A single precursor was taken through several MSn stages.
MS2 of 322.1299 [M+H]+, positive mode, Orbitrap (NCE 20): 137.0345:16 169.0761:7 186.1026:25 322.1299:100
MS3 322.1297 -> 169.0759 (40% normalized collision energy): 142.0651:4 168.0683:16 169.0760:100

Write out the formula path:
C17H16N5O2+ -(C6H7N3O2)-> C11H9N2+
{"formula": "C17H15N5O2", "smiles": "O=C(Cn1ncccc1=O)NCc1cccnc1-c1cccnc1"}
